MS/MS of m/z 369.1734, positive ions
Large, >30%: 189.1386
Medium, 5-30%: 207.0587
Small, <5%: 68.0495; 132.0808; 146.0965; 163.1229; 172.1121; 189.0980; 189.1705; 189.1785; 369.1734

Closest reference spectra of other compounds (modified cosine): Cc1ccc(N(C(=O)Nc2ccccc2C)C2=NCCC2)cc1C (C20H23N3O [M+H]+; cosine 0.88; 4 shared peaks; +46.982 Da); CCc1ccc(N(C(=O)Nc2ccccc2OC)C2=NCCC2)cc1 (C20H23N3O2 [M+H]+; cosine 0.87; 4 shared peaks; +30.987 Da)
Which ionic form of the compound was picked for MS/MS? [M+H]+
Candidate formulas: C14H27Cl2FN6 (+0.8 ppm), C18H26FN2O3P (-1.0 ppm), C20H24N4OS (-2.6 ppm), C14H29ClN4O3S (+3.4 ppm); 35 CHNOPSFCl formulas within 5 ppm
Formula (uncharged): C20H24N4OS
For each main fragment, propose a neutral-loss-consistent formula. 207.0587 C10H11N2OS+; 189.1386 C12H17N2+
The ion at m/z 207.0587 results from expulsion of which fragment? C10H14N2
Candidate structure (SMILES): Cc1sc2nc(C(C)N3CC(N)C(c4ccccc4)C3)[nH]c(=O)c2c1C
Instrument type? Orbitrap ID-X
Collision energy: NCE 30%
